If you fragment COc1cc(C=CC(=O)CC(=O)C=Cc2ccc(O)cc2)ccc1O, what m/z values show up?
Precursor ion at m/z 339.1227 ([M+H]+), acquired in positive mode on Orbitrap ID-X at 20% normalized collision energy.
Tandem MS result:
121.065 = 4
131.049 = 6
145.028 = 3
145.065 = 2
147.044 = 72
151.039 = 8
151.076 = 9
161.060 = 5
175.076 = 12
177.055 = 100
189.055 = 3
219.066 = 4
223.076 = 7
229.087 = 3
245.081 = 8
255.102 = 82
269.118 = 4
339.123 = 11
